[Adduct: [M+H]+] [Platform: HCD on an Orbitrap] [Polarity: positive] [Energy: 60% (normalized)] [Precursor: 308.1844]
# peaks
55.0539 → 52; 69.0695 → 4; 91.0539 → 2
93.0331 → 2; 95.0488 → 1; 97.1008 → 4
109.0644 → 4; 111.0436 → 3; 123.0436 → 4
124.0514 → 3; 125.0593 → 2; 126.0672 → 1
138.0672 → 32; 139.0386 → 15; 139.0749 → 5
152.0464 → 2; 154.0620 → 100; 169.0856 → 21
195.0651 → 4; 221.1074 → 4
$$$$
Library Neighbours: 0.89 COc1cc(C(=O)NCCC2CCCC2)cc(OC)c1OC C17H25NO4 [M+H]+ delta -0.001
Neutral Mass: 307.1784
Candidate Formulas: C18H26FNS (+0.4 ppm), C15H24F3NO2 (+3.9 ppm), C17H25NO4 (-4.0 ppm), C13H21N7O2 (+4.7 ppm); 8 CHNOPSFCl formulas within 5 ppm
Formula: C17H25NO4
Smiles: c1(C(=O)NC2CCC(C)CC2)cc(OC)c(OC)c(OC)c1
